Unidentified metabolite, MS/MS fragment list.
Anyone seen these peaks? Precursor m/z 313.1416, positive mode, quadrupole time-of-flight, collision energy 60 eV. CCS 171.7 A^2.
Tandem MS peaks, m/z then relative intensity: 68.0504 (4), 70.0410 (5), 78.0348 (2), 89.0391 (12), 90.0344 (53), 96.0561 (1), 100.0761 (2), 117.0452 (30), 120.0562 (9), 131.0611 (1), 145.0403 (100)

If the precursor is [M+H]+, then M = 313.1416 - 1.0073 = 312.1343 Da.
Exam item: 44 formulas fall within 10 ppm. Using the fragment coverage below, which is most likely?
C12H17FN6O3 -0.9 ppm, 100%
C13H21N4O3P -2.6 ppm, 100%
C15H16N6O2 +2.7 ppm, 100%
C10H17ClN10 +5.5 ppm, 100%
C12H20N6O2S -8.1 ppm, 100%
NOTE: C15H16N6O2 and C10H17ClN10 tie on coverage -> reporting C15H16N6O2 (+2.7 ppm, RDBE 11)
Observed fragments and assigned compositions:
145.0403 C8H5N2O+, loss of C7H12N4O
120.0562 C6H6N3+, loss of C9H11N3O2
117.0452 C7H5N2+, loss of C8H12N4O2
70.0410 C2H4N3+, loss of C13H13N3O2
68.0504 C4H6N+, loss of C11H11N5O2
Verdict: n1cn[nH]c1C1CC(OC)CN1C(=O)c1n[nH]c2ccccc12 (formula C15H16N6O2).
